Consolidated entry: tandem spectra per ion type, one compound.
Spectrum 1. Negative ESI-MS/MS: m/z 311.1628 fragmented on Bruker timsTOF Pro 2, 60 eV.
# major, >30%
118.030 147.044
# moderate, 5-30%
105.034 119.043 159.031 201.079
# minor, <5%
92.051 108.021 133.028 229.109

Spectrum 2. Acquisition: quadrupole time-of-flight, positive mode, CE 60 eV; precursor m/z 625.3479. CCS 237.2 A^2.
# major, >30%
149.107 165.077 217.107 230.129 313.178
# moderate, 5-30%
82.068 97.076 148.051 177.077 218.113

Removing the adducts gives 312.1701 from 311.1628 as [M-H]-, 312.1703 from 625.3479 as [2M+H]+.
FORMULA: C16H20N6O
FRAGMENTS: from the [2M+H]+ precursor, 313.178 C16H21N6O+; 217.107 C11H13N4O+; 177.077 C8H9N4O+; 165.077 C7H9N4O+; 149.107 C9H13N2+
SMILES: c1(C2CCCCN2Cc2cc(=O)n3nccc3[nH]2)ccnn1C
